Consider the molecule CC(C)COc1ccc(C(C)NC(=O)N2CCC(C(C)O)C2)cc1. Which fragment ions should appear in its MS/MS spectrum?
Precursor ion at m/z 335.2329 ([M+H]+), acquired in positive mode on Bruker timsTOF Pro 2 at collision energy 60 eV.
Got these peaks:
77.039/424 | 91.054/306 | 93.070/295 | 98.097/70 | 103.055/439 | 121.065/1000
